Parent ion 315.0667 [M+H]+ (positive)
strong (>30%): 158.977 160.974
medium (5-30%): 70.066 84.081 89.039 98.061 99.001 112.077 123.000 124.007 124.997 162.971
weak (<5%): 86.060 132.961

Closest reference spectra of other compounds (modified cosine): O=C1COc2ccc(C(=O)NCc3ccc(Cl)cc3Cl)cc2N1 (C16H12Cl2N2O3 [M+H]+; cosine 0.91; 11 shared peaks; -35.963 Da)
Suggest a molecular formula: C14H16Cl2N2O2
For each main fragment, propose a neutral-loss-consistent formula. 158.977 C7H5Cl2+, 124.007 C7H5Cl+, 123.000 C7H4Cl+, 112.077 C6H10NO+, 98.061 C5H8NO+
Unsaturation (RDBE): 7
Structural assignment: CN1CC(NC(=O)Cc2cc(Cl)ccc2Cl)CCC1=O
Which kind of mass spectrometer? Bruker timsTOF Pro 2
CE: 60 eV
Collision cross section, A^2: 169.5
